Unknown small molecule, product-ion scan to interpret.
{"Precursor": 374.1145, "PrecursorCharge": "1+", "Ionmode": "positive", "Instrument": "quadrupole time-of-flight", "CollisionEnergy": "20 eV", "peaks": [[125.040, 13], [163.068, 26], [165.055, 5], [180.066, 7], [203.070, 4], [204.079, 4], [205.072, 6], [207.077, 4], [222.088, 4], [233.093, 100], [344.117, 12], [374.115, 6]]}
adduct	[M+H]+
formula	C18H16FN3O5
smiles	COc1ccc(-c2nonc2NC(=O)COc2ccc(F)cc2)cc1OC
